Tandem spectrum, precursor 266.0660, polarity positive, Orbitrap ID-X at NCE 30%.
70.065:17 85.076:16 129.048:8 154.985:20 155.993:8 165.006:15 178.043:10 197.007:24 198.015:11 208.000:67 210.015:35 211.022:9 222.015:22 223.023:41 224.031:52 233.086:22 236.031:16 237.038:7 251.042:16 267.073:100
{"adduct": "[M]+", "neutral_mass": "266.0660", "candidate_formulas": "C11H6N8O (+0.3 ppm), C11H14N4S2 (+2.1 ppm), C8H15FN4OS2 (-2.2 ppm), C8H7FN8O2 (-4.0 ppm), C10H19ClN2S2 (-4.8 ppm); 16 CHNOPSFCl formulas within 5 ppm", "formula": "C11H14N4S2", "precursor_ion": "C11H14N4S2+", "fragments": "224.031 C9H10N3S2+, 223.023 C9H9N3S2+, 210.015 C8H8N3S2+, 208.000 C8H6N3S2+, 197.007 C7H7N3S2+", "smiles": "c1csc(C2=NN=C(N3CCNCC3)SC2)c1", "name": "ZERENEX ZXG007313"}
